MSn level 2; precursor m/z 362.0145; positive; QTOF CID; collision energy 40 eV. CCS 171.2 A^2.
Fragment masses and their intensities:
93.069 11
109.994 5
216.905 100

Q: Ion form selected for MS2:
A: [M+H]+
Q: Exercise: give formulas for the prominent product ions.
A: 216.905 C7H3BrClO+; 109.994 C6H3Cl+; 93.069 C7H9+
Q: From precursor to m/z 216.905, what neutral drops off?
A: C7H15NO2
Q: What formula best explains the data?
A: C14H17BrClNO3
Q: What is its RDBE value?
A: 6
Q: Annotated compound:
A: 2-bromo-4-chloro-N-{[4-(hydroxymethyl)oxan-4-yl]methyl}benzamide
Q: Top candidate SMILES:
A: O=C(NCC1(CO)CCOCC1)c1ccc(Cl)cc1Br
